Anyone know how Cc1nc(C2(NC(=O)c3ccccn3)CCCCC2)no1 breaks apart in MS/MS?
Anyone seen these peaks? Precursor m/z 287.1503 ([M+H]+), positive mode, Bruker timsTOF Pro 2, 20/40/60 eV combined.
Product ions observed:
strong (>30%): 78.035 [C5H4N+] 106.029 [C6H4NO+] 123.056 [C6H7N2O+] 123.092 [C7H11N2+] 203.119 [C12H15N2O+]
medium (5-30%): 77.039 [C6H5+] 79.055 [C6H7+] 81.071 [C6H9+] 106.066 [C7H8N+] 165.103 [C9H13N2O+] 185.108 [C12H13N2+] 189.055 287.151 [C15H19N4O2+]
